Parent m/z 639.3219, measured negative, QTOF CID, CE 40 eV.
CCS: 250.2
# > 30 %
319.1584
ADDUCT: [2M-H]-
FORMULA: C19H20N4O
PRECURSOR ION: C38H39N8O2-
FRAGMENTS: 319.1584 C19H19N4O-
